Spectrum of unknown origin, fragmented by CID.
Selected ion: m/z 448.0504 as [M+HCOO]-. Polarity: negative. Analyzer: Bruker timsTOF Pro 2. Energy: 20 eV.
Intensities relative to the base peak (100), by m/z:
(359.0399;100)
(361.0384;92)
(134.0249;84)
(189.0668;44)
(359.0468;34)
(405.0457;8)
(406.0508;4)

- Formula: C18H18BrN3O3
- Write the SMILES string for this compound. NC(=O)CN(CCn1c(=O)oc2ccccc21)Cc1ccc(Br)cc1
- Compound: 2-{[(4-bromophenyl)methyl][2-(2-oxo-2,3-dihydro-1,3-benzoxazol-3-yl)ethyl]amino}acetamide
